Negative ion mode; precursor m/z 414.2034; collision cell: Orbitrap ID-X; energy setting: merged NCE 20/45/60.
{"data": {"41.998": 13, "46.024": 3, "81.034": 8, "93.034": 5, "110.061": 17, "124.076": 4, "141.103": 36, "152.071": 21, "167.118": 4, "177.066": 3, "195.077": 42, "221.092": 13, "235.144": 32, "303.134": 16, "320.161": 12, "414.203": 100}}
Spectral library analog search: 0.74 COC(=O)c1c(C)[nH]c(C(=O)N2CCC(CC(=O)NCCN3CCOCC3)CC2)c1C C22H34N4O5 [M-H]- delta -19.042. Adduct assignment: [M-H]-. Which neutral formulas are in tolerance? C22H29N3O5 (-0.1 ppm), C25H28F3NO (-3.9 ppm), C21H34ClNO5 (-4.5 ppm), C15H34FN5O3S2 (+4.7 ppm); 42 CHNOPSFCl formulas within 5 ppm. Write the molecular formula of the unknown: C22H29N3O5. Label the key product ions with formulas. 235.144 C13H19N2O2-; 195.077 C9H11N2O3-; 141.103 C7H13N2O-. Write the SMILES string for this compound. Cc1[nH]c(C(=O)N2CCC(CC(=O)NCc3ccc(C)o3)CC2)c(C)c1C(=O)OC.
